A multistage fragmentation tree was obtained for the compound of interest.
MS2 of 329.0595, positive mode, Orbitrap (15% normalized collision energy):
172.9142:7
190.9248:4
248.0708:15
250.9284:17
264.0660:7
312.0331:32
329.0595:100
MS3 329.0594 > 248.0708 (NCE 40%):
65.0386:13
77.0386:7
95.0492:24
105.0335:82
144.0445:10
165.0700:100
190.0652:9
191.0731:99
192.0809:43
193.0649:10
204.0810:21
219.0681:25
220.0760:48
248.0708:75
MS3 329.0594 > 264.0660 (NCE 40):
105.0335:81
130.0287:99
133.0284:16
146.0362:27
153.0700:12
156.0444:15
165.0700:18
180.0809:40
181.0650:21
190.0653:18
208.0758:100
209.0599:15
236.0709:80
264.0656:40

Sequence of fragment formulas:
C16H13N2O4S+ -(H3NO2S)-> C16H10NO2+
State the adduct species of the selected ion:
[M+H]+
Formula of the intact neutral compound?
C16H12N2O4S
In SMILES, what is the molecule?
N(C1=CC(=O)c2ccccc2C1=O)c1ccc(S(N)(=O)=O)cc1
